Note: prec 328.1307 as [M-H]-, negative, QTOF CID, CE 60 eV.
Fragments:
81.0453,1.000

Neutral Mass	329.1376
Precursor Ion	C17H18N3O4-
Fragments	81.0453 C4H5N2-
Formula	C17H19N3O4
Rdbe	10
Groups	carboxylic acid; amide; benzene ring; pyrazole
Smiles	Cc1cnn(CCC(=O)N2CCOc3ccccc3C2C(=O)O)c1
